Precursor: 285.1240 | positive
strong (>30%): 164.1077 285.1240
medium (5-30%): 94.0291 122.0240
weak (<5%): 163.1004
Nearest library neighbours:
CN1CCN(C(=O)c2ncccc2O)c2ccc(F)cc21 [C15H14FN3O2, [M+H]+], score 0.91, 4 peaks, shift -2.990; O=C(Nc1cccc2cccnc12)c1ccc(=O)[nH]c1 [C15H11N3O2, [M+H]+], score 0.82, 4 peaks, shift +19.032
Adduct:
[M+H]+
Formulas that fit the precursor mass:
C16H16N2O3 (+2.2 ppm), C13H23ClF2S (-3.5 ppm), C10H18F2N2O5 (-5.8 ppm), C11H16F4N2O2 (+6.8 ppm); 32 CHNOPSFCl formulas within 10 ppm
Composition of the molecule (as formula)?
C16H16N2O3
Elucidated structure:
Cc1ccc2c(c1)OC(C)CN2C(=O)c1ncccc1O
Which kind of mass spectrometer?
Bruker timsTOF Pro 2
Which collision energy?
20 eV
CCS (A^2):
161.1
